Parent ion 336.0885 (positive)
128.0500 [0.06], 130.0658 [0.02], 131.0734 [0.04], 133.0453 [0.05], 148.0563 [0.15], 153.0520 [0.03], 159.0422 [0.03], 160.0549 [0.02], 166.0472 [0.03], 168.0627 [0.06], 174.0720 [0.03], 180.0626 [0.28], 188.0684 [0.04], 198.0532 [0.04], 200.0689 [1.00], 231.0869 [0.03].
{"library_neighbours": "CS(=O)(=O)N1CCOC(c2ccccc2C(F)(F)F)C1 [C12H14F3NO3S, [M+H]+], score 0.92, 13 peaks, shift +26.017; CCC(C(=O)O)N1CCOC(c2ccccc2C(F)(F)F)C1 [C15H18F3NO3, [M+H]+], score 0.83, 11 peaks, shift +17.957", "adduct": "[M+H]+", "formula": "C14H16F3NO3S", "fragments": "200.0689 C10H9F3N+, 198.0532 C10H7F3N+, 133.0453 C9H6F+", "smiles": "O=S(=O)(C1CC1)N1CCOC(c2ccccc2C(F)(F)F)C1", "instrument": "Bruker timsTOF Pro 2", "collision_energy": "40 eV", "ccs": "167.2"}
